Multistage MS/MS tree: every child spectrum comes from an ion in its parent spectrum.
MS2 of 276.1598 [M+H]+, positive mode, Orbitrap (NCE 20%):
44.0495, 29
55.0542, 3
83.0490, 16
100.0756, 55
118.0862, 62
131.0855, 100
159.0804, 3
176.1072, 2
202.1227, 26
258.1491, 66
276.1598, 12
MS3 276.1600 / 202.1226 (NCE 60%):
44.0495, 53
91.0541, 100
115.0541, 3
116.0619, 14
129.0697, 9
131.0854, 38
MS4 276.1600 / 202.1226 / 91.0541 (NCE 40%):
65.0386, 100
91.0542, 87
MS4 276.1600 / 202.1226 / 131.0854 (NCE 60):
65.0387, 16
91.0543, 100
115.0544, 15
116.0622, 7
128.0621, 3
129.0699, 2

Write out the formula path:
C16H22NO3+, minus C3H6O2 gives C13H16NO+, minus C6H9NO gives C7H7+
C16H22NO3+, minus C3H6O2 gives C13H16NO+, minus C3H5NO gives C10H11+
What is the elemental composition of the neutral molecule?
C16H21NO3
Enter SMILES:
CC(NC(=O)C1CCc2ccccc2C1)C(C)C(=O)O
